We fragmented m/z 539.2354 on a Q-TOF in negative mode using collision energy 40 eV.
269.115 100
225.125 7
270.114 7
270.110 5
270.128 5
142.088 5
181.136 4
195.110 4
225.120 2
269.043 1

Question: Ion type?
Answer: [2M-H]-
Question: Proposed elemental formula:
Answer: C12H18N2O5
Question: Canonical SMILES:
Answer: C1(=O)OCC(C(=O)N2CCC(C)(C(=O)O)CC2)N1C
